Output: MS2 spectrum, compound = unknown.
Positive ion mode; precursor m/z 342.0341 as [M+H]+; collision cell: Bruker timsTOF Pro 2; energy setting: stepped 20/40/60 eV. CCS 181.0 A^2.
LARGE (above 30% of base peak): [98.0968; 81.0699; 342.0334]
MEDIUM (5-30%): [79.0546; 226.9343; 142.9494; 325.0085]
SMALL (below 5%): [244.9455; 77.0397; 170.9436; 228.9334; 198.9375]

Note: [M+H]+ assumed; M = 342.0341 - 1.0073 = 341.0268 Da.
Elemental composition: C14H16BrNO4, +1.6 ppm, RDBE 7.
Fragment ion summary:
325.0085 C14H14BrO4+, loss of ammonia (H3N)
226.9343 C8H4BrO3+, loss of C6H13NO
98.0968 C6H12N+, loss of C8H5BrO4
81.0699 C6H9+, loss of C8H8BrNO4
79.0546 C6H7+, loss of C8H10BrNO4
Each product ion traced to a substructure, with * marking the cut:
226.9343 *C(=O)c1cc(Br)cc(C(=O)O)c1
98.0968 *NCC1CCCC1*
81.0699 *CC1CCCC1*
79.0546 *CC1CCCC1*
Identity: 3-bromo-5-({[(1S,2S)-2-hydroxycyclopentyl]methyl}carbamoyl)benzoic acid, C14H16BrNO4, structure C1CCC(O)C1CNC(=O)c1cc(Br)cc(C(=O)O)c1.
